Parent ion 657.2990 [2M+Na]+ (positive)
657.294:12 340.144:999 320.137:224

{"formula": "C17H20FN3O2", "rdbe": "9", "instrument": "Bruker timsTOF Pro 2", "collision_energy": "stepped 20/40/60 eV", "ccs": "247.6"}
